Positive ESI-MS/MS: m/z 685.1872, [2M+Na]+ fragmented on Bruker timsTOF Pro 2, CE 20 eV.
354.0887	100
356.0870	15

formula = C15H19ClFNO4
